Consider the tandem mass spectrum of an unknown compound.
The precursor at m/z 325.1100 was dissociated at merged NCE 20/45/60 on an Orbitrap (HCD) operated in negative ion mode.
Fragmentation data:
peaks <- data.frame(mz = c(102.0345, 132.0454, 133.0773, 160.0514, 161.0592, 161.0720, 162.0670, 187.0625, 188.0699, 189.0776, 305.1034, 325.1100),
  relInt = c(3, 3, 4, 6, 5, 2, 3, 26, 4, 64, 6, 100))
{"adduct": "[M-H]-", "formula": "C17H15FN4O2", "groups": "amide; benzene ring; pyrazole; pyrimidine; aryl fluoride", "smiles": "O=C(Cc1ccccc1F)N1CCc2c(nc3cc[nH]n3c2=O)C1"}
